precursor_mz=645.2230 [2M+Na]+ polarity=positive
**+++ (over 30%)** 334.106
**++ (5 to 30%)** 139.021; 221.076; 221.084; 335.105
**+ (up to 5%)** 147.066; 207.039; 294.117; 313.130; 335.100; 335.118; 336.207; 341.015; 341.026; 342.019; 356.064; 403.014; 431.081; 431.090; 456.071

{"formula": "C15H18FNO5", "fragments": "334.106 C15H18FNNaO5+", "rdbe": "7", "smiles": "CCOc1c(F)cccc1C(=O)N1CCOC(CC(=O)O)C1", "instrument": "Bruker timsTOF Pro 2", "collision_energy": "20/40/60 eV combined"}
